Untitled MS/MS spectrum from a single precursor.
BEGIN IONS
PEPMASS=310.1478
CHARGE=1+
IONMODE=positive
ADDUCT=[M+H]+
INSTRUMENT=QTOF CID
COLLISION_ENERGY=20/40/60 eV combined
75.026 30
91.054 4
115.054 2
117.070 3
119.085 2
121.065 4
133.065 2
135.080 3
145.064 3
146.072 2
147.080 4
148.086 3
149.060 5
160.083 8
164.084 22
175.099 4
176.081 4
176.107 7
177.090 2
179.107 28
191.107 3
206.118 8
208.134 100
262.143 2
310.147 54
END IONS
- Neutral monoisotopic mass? 309.1399
- Which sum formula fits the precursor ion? C16H24NO3S+
- Can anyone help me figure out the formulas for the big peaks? 208.134 C12H18NO2+; 206.118 C12H16NO2+; 179.107 C11H15O2+; 164.084 C10H12O2+; 75.026 C3H7S+
- Fragment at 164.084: C10H12O2+
- Neutral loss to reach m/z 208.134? C4H6OS
- Characteristic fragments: 121.065 = methoxybenzyl; 91.054 = benzyl/tropylium
- Which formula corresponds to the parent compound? C16H23NO3S
- Unsaturation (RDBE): 6
- Which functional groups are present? amide; methoxy; thioether; benzene ring
- Top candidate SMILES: COc1cc2c(cc1OC)CCN(C(=O)C(C)SC)CC2
